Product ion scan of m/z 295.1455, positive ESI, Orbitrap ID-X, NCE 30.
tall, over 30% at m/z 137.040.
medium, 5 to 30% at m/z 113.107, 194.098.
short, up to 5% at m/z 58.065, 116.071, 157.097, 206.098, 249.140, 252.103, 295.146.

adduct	[M+H]+
formula	C15H19FN2O3
name	2-[4-(4-fluoro-3-methylbenzoyl)-1,4-diazepan-1-yl]acetic acid
smiles	O=C(O)CN1CCCN(C(=O)c2ccc(F)c(C)c2)CC1
